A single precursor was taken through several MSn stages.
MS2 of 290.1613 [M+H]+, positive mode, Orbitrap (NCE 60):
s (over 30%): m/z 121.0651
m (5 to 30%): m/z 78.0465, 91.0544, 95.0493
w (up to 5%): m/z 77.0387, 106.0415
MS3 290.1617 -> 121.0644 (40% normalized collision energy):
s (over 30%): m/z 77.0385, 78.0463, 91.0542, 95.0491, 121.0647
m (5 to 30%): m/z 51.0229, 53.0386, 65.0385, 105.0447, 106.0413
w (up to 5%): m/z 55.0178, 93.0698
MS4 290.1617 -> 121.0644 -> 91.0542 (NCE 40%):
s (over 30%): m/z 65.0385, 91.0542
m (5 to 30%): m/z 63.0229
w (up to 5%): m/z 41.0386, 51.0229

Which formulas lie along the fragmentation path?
C14H20N5O2+ -(C6H11N5O)-> C8H9O+ -(CH2O)-> C7H7+
{"formula": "C14H19N5O2", "smiles": "COc1ccc(Cn2nnnc2N2CCCOCC2)cc1"}
